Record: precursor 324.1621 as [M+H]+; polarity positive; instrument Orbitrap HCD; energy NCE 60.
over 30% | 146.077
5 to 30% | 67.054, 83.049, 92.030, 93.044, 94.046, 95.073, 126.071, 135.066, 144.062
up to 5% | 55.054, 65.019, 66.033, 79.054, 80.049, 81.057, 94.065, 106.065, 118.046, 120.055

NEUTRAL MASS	323.1558
FORMULA	C15H19F2N5O
SMILES	Cc1cncnc1-c1noc(CC2CCN(CC(F)F)CC2)n1
